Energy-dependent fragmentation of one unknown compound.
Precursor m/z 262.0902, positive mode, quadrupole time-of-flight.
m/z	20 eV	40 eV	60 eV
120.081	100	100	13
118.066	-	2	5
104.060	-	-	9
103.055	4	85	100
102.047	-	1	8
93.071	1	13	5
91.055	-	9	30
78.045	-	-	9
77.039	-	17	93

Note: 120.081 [C8H10N+] is the top peak at low CE, replaced by 103.055 [C8H7+] once the energy is high.
Which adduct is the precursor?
[M+H]+
Top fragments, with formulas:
120.081 C8H10N+, 103.055 C8H7+, 93.071 C7H9+, 91.055 C7H7+, 77.039 C6H5+
Neutral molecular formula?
C14H15NO2S
Give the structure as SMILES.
NCC(c1ccccc1)S(=O)(=O)c1ccccc1
